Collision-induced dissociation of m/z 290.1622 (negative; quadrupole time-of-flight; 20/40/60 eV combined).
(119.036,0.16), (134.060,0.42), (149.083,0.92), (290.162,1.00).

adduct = [M-H]-
neutral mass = 291.1695
formula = C14H21N5O2
fragments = 149.083 C7H9N4-, 119.036 C5H3N4-
smiles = CCc1nn(C)c2[nH]nc(NC(=O)C3CCCOC3C)c12
